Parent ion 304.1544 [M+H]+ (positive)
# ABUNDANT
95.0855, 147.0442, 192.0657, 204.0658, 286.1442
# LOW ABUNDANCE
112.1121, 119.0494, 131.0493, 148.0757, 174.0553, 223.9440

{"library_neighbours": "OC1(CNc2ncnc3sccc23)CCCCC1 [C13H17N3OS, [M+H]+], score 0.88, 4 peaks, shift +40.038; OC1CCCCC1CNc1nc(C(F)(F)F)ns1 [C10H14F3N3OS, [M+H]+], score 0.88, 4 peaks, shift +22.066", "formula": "C17H21NO4", "instrument": "Orbitrap ID-X", "collision_energy": "NCE 20%"}
